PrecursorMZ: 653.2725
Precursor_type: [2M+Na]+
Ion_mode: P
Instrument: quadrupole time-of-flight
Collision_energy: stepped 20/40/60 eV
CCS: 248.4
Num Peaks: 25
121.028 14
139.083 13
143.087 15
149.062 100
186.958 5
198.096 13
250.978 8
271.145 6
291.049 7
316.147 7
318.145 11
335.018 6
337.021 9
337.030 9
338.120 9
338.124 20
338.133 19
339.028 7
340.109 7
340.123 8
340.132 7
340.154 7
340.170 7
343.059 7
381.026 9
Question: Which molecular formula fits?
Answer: C17H21N3OS
Question: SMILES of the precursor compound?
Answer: CCSc1ccc(C(C)NC(=O)NCc2ccncc2)cc1
Question: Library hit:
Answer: 3-{1-[4-(ethylsulfanyl)phenyl]ethyl}-1-[(pyridin-4-yl)methyl]urea
